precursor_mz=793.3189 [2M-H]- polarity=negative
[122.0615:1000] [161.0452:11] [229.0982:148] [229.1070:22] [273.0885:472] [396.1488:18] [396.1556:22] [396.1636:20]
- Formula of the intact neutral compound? C21H23N3O5
- Translate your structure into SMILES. O=C(Nc1ccc(C(=O)N2CCC(C(=O)O)CC2)cc1)c1noc2c1CCCC2
- MS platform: Bruker timsTOF Pro 2
- Energy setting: 60 eV
- Collision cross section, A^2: 288.1
